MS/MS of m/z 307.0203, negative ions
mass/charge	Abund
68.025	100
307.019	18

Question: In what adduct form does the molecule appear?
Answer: [M-H]-
Question: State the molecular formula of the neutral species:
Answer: C12H13BrN4O
Question: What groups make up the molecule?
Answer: amide, benzene ring, aryl bromide
Question: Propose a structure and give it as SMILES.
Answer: CC(Cn1cncn1)C(=O)Nc1ccc(Br)cc1
Question: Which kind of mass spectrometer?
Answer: Orbitrap ID-X
Question: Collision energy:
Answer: 20% (normalized)
